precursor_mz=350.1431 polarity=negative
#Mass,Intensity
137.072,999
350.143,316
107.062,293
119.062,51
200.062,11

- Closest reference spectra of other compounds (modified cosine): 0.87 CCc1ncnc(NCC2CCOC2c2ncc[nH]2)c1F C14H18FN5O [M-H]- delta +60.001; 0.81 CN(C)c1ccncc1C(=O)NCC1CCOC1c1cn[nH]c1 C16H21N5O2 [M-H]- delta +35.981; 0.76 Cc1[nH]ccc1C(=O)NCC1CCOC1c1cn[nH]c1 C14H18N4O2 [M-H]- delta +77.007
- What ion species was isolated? [M-H]-
- Anyone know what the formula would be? C19H18FN5O
- Looking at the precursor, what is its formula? C19H17FN5O-
- Putative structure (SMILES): Cc1cc(F)cc2c(NCC3CCOC3c3ncc[nH]3)c(C#N)cnc12
- Exam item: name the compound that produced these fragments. 6-fluoro-4-({[(2R,3S)-2-(1H-imidazol-2-yl)oxolan-3-yl]methyl}amino)-8-methylquinoline-3-carbonitrile
- Instrument: Bruker timsTOF Pro 2
- Energy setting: 20 eV
- Collision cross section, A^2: 180.5
